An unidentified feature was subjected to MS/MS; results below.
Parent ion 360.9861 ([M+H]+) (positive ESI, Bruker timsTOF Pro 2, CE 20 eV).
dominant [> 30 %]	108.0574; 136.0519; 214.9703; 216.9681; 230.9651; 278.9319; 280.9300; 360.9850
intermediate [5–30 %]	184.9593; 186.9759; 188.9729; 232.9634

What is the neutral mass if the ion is [M+H]+? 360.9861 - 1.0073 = 359.9788 Da.
The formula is C12H13BrN2O4S (+2.5 ppm, RDBE 7).
Product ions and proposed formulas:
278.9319 C8H8BrO4S+, loss of C4H6N2
214.9703 C8H8BrO2+, loss of C4H6N2O2S
186.9759 C7H8BrO+, loss of C5H6N2O3S
136.0519 C8H8O2+, loss of C4H6BrN2O2S
108.0574 C7H8O+, loss of C5H6BrN2O3S
Structure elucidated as COc1cc(S(=O)(=O)n2ccnc2C)c(OC)cc1Br; its formula is C12H13BrN2O4S.
